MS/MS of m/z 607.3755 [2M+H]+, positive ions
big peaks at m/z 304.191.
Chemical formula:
C18H25NO3
Main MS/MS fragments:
304.191 C18H26NO3+
Which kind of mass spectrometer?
Bruker timsTOF Pro 2
Energy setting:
20 eV
CCS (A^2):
252.5
